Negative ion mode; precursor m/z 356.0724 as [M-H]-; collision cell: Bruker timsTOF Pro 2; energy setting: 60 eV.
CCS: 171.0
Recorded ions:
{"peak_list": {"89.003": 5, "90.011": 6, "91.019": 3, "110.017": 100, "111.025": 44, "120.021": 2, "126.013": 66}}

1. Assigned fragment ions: 126.013 C4H4N3S-; 111.025 C6H4FO-; 89.003 C6HO-
2. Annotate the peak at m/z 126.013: C4H4N3S-
3. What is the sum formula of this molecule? C14H16FN3O5S
4. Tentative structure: CC(C)n1ccc(NS(=O)(=O)c2ccc(OCC(=O)O)c(F)c2)n1
